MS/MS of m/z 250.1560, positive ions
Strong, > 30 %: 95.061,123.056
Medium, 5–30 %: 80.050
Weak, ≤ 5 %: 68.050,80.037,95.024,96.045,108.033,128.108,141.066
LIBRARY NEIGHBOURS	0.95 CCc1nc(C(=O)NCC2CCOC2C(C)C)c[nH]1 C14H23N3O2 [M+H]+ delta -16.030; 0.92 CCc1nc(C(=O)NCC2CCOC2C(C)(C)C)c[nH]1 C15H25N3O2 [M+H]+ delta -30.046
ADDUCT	[M+H]+
NEUTRAL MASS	249.1477
CANDIDATE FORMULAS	C10H20FN3O3 (-0.6 ppm), C12H24ClNO2 (-3.3 ppm), C13H19N3O2 (+4.0 ppm), C8H20ClN7 (+7.4 ppm), C10H23N3O2S (-9.5 ppm); 6 CHNOPSFCl formulas within 10 ppm
FORMULA	C13H19N3O2
FRAGMENTS	123.056 C6H7N2O+; 108.033 C5H4N2O+; 96.045 C5H6NO+; 95.061 C5H7N2+; 80.050 C5H6N+
GROUPS	amide, pyrrolidine, imidazole
SMILES	CCc1nc(C(=O)N2CCC3(CCOC3)C2)c[nH]1
NAME	7-(2-ethyl-1H-imidazole-4-carbonyl)-2-oxa-7-azaspiro[4.4]nonane
INSTRUMENT	Bruker timsTOF Pro 2
COLLISION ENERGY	60 eV
CCS	161.6
